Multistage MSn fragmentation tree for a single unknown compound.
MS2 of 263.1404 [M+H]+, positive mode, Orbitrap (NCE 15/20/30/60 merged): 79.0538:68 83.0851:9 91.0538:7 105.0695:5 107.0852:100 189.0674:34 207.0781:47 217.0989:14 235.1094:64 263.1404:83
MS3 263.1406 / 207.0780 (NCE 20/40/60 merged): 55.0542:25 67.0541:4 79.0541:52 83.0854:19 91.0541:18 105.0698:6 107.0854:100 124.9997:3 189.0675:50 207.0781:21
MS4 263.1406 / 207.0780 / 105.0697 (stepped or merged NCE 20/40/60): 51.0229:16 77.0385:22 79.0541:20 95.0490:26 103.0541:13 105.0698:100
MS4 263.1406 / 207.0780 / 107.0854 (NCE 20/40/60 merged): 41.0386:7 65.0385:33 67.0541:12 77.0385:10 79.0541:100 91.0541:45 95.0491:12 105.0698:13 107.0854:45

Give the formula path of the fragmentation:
C12H24O4P+, minus C4H8 gives C8H16O4P+, minus H7O4P gives C8H9+
C12H24O4P+, minus C4H8 gives C8H16O4P+, minus H5O4P gives C8H11+
Q: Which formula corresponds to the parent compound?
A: C12H23O4P
Q: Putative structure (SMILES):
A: CCOP(=O)(CC(=O)C1CCCCC1)OCC
